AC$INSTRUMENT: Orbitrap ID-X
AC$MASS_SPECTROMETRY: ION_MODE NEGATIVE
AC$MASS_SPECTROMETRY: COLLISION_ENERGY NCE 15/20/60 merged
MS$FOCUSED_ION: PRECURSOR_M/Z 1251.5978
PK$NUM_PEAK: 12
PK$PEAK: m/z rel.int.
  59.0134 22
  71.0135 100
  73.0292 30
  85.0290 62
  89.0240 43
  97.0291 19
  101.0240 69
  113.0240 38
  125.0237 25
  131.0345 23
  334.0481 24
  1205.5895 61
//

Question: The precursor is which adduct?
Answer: [M+HCOO]-
Question: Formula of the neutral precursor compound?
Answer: C58H94O26
Question: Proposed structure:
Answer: CC(C)=CC1CC(C)(O)C2C3CCC4C5(C)CCC(OC6OCC(O)C(OC7OC(COC8OC(CO)C(O)C(O)C8O)C(O)C(O)C7OC7OCC(O)C(O)C7O)C6OC6OC(C)C(O)C(O)C6O)C(C)(C)C5CCC4(C)C34COC2(C4)O1
Question: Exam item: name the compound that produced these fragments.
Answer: Jujuboside A
